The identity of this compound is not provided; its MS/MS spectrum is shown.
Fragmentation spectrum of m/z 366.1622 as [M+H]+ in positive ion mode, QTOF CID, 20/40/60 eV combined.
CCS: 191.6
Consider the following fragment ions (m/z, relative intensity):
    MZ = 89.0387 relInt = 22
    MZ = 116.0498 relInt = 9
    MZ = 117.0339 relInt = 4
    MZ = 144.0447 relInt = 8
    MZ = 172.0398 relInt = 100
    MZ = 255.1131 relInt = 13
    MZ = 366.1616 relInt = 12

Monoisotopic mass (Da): 365.1540
Give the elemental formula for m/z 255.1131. C15H15N2O2+
Elemental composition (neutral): C21H20FN3O2
Count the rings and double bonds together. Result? 13
What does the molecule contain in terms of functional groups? amide, aniline nitrogen, benzene ring, piperidine, aryl fluoride
What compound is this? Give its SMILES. O=C(c1ccc(-c2cnco2)cc1)N1CCC(Nc2ccc(F)cc2)CC1
Compound: N-(4-fluorophenyl)-1-[4-(1,3-oxazol-5-yl)benzoyl]piperidin-4-amine
